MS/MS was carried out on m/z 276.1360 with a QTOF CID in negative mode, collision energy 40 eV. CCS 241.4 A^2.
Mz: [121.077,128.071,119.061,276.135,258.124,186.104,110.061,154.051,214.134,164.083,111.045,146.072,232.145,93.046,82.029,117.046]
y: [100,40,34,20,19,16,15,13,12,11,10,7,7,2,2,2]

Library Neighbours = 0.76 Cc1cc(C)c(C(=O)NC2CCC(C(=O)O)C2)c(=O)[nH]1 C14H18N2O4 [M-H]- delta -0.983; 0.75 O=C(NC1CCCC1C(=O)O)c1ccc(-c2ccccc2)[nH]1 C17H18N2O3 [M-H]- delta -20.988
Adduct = [M-H]-
Formula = C14H19N3O3
Smiles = C1CC(NC(=O)c2n[nH]c3c2CCCC3)CC1C(=O)O
